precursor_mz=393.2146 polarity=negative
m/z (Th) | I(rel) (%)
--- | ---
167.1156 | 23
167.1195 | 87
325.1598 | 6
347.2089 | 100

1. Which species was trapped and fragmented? [M+HCOO]-
2. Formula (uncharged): C18H28N4O3
3. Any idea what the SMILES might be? Cc1noc(C)c1C(C)CNC(=O)N1CCCN(C(=O)C2CC2)CC1
4. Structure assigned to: 4-cyclopropanecarbonyl-N-[2-(3,5-dimethyl-1,2-oxazol-4-yl)propyl]-1,4-diazepane-1-carboxamide
5. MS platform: Bruker timsTOF Pro 2
6. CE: 20/40 eV combined
7. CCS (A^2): 194.9
